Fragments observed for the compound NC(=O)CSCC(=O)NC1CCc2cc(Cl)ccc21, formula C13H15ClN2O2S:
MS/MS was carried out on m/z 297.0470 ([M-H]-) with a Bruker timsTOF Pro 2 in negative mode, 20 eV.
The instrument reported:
strong (>30%): 263.0597 238.0100 [C11H9ClNOS-] 87.9869 [C2H2NOS-]
medium (5-30%): 208.0535 [C11H11ClNO-] 98.0254 297.0479 [C13H14ClN2O2S-] 164.0263 [C9H7ClN-] 149.0170 [C9H6Cl-]
weak (<5%): 239.0176 [C11H10ClNOS-] 195.0024
